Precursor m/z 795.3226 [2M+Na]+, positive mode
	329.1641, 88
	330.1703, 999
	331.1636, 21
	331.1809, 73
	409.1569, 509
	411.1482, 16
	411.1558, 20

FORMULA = C21H26N2O3S
INSTRUMENT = Bruker timsTOF Pro 2
COLLISION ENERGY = 60 eV
CCS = 279.6
